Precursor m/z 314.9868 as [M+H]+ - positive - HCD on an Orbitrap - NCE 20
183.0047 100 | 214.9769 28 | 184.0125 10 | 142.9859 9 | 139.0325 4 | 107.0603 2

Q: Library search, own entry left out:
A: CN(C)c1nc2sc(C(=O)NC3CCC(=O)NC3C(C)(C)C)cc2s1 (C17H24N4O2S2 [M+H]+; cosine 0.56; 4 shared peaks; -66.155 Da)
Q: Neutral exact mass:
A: 313.9788
Q: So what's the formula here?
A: C10H10N4S4
Q: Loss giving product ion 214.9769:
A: C3H4N2S
Q: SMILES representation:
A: Cc1nnc(SCC#CCSc2nnc(C)s2)s1
Q: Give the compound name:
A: 2-methyl-5-({4-[(5-methyl-1,3,4-thiadiazol-2-yl)sulfanyl]-2-butynyl}sulfanyl)-1,3,4-thiadiazole
